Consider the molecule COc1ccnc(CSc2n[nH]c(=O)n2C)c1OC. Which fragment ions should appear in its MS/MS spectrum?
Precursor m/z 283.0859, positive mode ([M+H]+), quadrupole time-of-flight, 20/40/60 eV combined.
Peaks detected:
up to 5%	65.0390	94.0658	106.0660	108.0451	109.0521
5 to 30%	107.0735	110.0605	122.0609	136.0402	184.0430
over 30%	92.0501	138.0557	152.0714	153.0789	283.0865
Collision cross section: 161.2
